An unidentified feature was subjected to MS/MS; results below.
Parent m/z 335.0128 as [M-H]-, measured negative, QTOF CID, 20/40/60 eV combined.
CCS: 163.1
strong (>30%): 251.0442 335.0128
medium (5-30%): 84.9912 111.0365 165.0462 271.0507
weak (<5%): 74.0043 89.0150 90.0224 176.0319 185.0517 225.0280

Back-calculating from [M-H]-, 335.0128 + 1.0073 yields a neutral mass of 336.0201 Da.
How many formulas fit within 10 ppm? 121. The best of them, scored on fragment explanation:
C9H9F5N2O4S -0.7 ppm, 100%
C9H12N4O6S2 +0.7 ppm, 100%
C9H10ClFN6O3S -2.0 ppm, 100%
C12H8F4N2O3S +2.7 ppm, 100%
Explained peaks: C12H8F4N2O3S ties C9H12N4O6S2. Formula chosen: C12H8F4N2O3S (+2.7 ppm, RDBE 8).
Main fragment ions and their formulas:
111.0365 C5H4FN2-, loss of C7H3F3O3S
84.9912 CF3O-, loss of C11H7FN2O2S
Final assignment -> N-(3-fluoropyridin-2-yl)-3-(trifluoromethoxy)benzene-1-sulfonamide, C12H8F4N2O3S, O=S(=O)(Nc1ncccc1F)c1cccc(OC(F)(F)F)c1
